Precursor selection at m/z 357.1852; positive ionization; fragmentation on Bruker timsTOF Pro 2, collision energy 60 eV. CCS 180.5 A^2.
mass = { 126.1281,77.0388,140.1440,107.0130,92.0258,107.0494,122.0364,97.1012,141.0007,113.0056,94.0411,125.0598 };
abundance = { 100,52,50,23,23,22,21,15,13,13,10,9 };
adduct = [M+H]+
neutral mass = 356.1770
precursor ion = C17H29N2O4S+
diagnostic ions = 77.0388 = phenyl
formula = C17H28N2O4S
rdbe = 5
smiles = COc1cccc(OC)c1S(=O)(=O)NCCN1CCCC(C)(C)C1
name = N-[2-(3,3-dimethylpiperidin-1-yl)ethyl]-2,6-dimethoxybenzene-1-sulfonamide
